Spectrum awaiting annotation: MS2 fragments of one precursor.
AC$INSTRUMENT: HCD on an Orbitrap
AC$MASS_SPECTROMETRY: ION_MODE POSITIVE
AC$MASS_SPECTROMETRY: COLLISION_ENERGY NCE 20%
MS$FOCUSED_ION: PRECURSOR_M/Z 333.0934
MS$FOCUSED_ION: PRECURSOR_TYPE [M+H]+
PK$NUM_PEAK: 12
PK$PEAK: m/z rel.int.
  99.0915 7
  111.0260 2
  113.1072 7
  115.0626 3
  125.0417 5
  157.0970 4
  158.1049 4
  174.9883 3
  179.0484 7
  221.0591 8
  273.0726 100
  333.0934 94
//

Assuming [M+H]+, subtracting the adduct gives 333.0934 - 1.0073 = 332.0861 Da for the neutral.
There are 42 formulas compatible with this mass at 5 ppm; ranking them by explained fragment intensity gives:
C13H20N2O4S2 -1.0 ppm, 100%
C11H14F2N6O2S -1.7 ppm, 100%
C12H18FN4O2PS -3.3 ppm, 100%
Result: C13H20N2O4S2 (-1.0 ppm, RDBE 5). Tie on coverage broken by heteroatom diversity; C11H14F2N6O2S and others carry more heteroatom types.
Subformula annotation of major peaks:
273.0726 C11H17N2O2S2+, loss of acetic acid (C2H4O2)
221.0591 C7H13N2O4S+, loss of C6H8S
179.0484 C5H11N2O3S+, loss of C8H10OS
113.1072 C6H13N2+, loss of C7H8O4S2
99.0915 C5H11N2+, loss of C8H10O4S2
Fragmentation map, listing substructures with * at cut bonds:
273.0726 *CN1CCN(S(=O)(=O)c2sc(C)cc2C)CC1
221.0591 *S(=O)(=O)N1CCN(CCC(=O)O)CC1
113.1072 *CCN1CCN(*)CC1
99.0915 *CN1CCN(*)CC1
Final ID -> Cc1cc(C)c(S(=O)(=O)N2CCN(CCC(=O)O)CC2)s1 | C13H20N2O4S2
